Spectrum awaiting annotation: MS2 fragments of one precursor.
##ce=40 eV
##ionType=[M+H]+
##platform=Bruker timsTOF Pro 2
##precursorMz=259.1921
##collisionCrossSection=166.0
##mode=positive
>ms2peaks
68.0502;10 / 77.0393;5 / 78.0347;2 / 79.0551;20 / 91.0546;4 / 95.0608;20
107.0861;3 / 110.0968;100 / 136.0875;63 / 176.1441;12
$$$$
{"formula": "C15H22N4", "groups": "secondary amine", "smiles": "Cc1nnc2n1CCCC2NCC1CC2C=CC1C2"}
